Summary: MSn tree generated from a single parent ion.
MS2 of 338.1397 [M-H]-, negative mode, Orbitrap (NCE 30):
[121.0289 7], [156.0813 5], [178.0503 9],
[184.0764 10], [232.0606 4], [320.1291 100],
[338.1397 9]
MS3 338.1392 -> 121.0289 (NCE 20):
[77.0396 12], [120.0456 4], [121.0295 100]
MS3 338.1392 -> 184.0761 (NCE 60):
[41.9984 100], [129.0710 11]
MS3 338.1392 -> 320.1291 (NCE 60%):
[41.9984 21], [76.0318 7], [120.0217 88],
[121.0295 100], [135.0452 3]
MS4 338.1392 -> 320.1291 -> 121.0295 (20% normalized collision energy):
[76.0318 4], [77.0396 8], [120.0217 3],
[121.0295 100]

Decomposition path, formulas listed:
C20H20NO4- -(C13H15NO2)-> C7H5O2-
C20H20NO4- -(C8H10O3)-> C12H10NO-
C20H20NO4- -(H2O)-> C20H18NO3- -(C13H13NO)-> C7H5O2-
Question: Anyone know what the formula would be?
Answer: C20H21NO4
Question: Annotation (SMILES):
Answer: COC(=O)c1ccc(C(=O)NCC2(O)CCc3ccccc3C2)cc1
